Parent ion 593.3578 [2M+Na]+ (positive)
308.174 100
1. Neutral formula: C17H23N3O
2. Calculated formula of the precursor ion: C34H46N6NaO2+
3. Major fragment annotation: 308.174 C17H23N3NaO+
4. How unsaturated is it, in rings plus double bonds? 8
5. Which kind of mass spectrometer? Bruker timsTOF Pro 2
6. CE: 60 eV
7. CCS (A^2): 259.9
